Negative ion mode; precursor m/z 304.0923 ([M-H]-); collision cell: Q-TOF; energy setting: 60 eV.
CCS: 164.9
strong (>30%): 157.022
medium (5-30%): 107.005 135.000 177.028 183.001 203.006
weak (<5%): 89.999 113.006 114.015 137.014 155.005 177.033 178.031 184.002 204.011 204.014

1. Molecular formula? C12H14F3N3O3
2. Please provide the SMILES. O=C(NCC1CCOC1)Nc1cc(C(F)(F)F)c[nH]c1=O
